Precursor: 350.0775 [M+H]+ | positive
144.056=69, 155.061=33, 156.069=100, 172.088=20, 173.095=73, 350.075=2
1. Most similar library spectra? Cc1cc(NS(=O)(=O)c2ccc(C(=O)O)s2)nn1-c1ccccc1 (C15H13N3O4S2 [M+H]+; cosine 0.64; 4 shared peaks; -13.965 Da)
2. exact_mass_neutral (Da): 349.0697
3. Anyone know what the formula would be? C16H13F2N3O2S
4. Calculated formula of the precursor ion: C16H14F2N3O2S+
5. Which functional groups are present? aniline nitrogen; nitrile; sulfonamide; benzene ring; aryl fluoride
6. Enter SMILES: c1(F)cccc(F)c1S(=O)(=O)Nc1cc(C#N)ccc1NC1CC1
7. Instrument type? Bruker timsTOF Pro 2
8. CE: 20 eV
9. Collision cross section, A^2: 173.3
